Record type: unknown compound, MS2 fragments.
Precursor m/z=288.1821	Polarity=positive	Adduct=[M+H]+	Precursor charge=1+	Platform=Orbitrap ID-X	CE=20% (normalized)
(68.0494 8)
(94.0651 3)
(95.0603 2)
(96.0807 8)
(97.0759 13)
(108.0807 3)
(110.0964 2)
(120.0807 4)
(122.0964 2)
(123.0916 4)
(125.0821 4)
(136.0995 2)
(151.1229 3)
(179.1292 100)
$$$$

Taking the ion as [M+H]+, the neutral mass is 288.1821 - 1.0073 = 287.1748 Da.
4 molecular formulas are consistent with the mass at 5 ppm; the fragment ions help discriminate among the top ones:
C7H23ClFN9 -0.3 ppm, 71%
C15H21N5O +0.7 ppm, 100%
C12H22FN5O2 -3.2 ppm, 100%
Tied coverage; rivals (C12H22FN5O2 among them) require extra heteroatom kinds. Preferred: C15H21N5O, +0.7 ppm, RDBE 8.
My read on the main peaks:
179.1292 C9H15N4+, loss of C6H7NO
151.1229 C9H15N2+, loss of C6H7N3O
125.0821 C5H9N4+, loss of C10H13NO
120.0807 C8H10N+, loss of C7H12N4O
96.0807 C6H10N+, loss of C9H12N4O
68.0494 C4H6N+, loss of C11H16N4O
Answer: C15H21N5O, C1CN(Cc2cn(C)nn2)CCC1Oc1ncccc1C
